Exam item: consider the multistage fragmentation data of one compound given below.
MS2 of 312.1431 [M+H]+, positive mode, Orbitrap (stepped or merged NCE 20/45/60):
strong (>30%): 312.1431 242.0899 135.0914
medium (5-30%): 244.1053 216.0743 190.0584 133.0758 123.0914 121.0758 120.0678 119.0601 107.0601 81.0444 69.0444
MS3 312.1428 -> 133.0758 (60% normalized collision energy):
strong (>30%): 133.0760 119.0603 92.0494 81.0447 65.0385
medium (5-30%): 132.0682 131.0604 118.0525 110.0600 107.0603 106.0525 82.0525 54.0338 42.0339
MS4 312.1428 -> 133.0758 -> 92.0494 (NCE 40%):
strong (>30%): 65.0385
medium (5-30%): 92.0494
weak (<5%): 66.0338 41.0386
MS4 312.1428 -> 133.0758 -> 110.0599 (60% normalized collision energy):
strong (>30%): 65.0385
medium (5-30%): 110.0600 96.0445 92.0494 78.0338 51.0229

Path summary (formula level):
C14H17F3N5+ -(C6H8F3N3)-> C8H9N2+ -(C2H3N)-> C6H6N+
FORMULA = C14H16F3N5
SMILES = Cc1cc(C(F)(F)F)nc(N2CCC(c3ncc[nH]3)CC2)n1
